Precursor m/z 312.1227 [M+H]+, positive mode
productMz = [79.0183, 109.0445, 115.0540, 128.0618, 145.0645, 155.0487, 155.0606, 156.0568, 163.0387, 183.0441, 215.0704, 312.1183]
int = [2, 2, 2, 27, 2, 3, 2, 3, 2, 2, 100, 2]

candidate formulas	C6H17F4N7OS (+0.9 ppm), C18H17NO4 (-1.1 ppm), C10H19ClFN5O3 (-2.0 ppm), C13H26ClNOS2 (+3.2 ppm), C11H14F5N5 (-4.9 ppm); 24 CHNOPSFCl formulas within 5 ppm
formula	C18H17NO4
smiles	COC(=O)c1ccc(-c2ccc(CNCc3ccco3)o2)cc1
name	methyl 4-(5-{[(2-furylmethyl)amino]methyl}-2-furyl)benzoate
instrument	Orbitrap ID-X
collision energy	NCE 20/30/60 merged
